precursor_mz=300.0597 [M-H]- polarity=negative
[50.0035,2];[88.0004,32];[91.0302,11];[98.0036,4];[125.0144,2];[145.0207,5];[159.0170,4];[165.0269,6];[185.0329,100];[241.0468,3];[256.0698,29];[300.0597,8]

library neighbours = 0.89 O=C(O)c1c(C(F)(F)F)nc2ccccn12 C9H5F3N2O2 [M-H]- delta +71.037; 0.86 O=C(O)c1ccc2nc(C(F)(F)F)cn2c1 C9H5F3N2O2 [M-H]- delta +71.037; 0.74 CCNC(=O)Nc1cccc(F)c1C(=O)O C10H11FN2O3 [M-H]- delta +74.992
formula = C12H10F3N3O3
neutral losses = CO2 (carbon dioxide) to 256.0698
smiles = n1c(C(F)(F)F)cn2ccc(C(=O)NC(C)C(=O)O)cc12
instrument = Orbitrap ID-X, MSn scans merged into one pseudo-MS2
collision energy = NCE 20/30/40/60 merged
